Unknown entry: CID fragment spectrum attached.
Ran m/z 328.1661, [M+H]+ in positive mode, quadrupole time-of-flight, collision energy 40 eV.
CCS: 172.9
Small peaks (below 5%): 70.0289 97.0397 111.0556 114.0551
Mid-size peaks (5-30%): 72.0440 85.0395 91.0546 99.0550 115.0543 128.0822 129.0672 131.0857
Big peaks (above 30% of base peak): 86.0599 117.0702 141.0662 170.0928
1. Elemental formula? C18H21N3O3
2. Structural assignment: Cc1nnc(C2CN(C(=O)CCC=Cc3ccccc3)CCO2)o1
3. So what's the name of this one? 1-[2-(5-methyl-1,3,4-oxadiazol-2-yl)morpholin-4-yl]-5-phenylpent-4-en-1-one
